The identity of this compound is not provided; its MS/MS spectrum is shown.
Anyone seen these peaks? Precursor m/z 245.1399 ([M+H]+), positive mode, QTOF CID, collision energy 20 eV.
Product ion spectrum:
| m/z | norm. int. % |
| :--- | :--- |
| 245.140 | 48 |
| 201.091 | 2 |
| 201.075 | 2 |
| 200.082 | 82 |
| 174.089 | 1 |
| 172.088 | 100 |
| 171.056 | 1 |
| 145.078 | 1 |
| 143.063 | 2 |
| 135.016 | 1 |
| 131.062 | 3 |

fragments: 200.082 C11H10N3O+, 172.088 C10H10N3+, 131.062 C8H7N2+
neutral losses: C2H7N (dimethylamine or ethylamine) to 200.082
formula: C13H16N4O
smiles: CCNC(=O)CN(C)c1cnc2ccccc2n1
